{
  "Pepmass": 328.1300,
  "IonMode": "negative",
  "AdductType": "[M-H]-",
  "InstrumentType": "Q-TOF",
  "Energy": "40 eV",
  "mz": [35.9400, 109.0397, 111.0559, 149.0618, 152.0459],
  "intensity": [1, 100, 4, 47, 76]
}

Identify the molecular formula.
C17H19N3O4
What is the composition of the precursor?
C17H18N3O4-
Write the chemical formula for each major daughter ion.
152.0459 C6H6N3O2-, 149.0618 C9H9O2-, 111.0559 C5H7N2O-, 109.0397 C5H5N2O-
SMILES:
CC(NC(=O)c1ccc(=O)n(C)n1)C(Cc1ccccc1)C(=O)O
Record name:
2-benzyl-3-[(1-methyl-6-oxo-1,6-dihydropyridazin-3-yl)formamido]butanoic acid
